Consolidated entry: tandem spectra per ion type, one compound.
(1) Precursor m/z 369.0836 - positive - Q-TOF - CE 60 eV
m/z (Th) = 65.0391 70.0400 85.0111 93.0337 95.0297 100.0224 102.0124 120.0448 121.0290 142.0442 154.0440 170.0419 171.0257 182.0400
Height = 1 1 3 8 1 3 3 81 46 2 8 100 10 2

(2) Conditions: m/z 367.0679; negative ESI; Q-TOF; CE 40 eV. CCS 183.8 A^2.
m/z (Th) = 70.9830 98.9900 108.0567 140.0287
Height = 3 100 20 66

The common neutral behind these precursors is 368.0763 from 369.0836 as [M+H]+, 368.0752 from 367.0679 as [M-H]-.
formula	C15H14F2N4O3S
fragments	from the [M-H]- precursor, 140.0287 C5H6N3S-, 108.0567 C5H6N3-
smiles	C1(n2cnnc2SCC(=O)NC(=O)c2ccc(OC(F)F)cc2)CC1
